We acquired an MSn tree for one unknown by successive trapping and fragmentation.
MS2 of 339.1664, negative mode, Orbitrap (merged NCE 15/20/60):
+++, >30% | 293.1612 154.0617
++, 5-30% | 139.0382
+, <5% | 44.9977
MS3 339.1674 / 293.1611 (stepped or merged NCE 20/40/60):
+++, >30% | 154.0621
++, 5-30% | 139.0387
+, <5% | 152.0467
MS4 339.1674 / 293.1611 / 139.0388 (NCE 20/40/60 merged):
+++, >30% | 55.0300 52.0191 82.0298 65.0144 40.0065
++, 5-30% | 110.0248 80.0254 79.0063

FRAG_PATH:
C15H23N4O5-, minus CH2O2 gives C14H21N4O3-, minus C9H16NO gives C5H5N3O2-
Question: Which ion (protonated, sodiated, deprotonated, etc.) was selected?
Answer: [M+HCOO]-
Question: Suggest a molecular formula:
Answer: C14H22N4O3
Question: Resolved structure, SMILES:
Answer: COC(=O)c1cc(NC(=O)NCC2(C(C)C)CC2)n(C)n1
Question: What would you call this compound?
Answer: methyl 1-methyl-5-[({[1-(propan-2-yl)cyclopropyl]methyl}carbamoyl)amino]-1H-pyrazole-3-carboxylate
